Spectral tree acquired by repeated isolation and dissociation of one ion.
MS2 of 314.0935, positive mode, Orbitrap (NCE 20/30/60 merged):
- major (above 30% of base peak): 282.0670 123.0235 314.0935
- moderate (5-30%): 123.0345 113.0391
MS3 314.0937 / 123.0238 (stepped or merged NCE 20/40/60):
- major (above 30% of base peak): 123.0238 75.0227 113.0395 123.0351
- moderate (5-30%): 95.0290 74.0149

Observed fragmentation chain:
C16H13FN3O3+, minus C9H9N3O2 gives C7H4FO+
{"adduct": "[M+H]+", "formula": "C16H12FN3O3", "smiles": "COC(=O)Nc1nc2ccc(C(=O)c3ccc(F)cc3)cc2[nH]1", "name": "Flubendazole"}
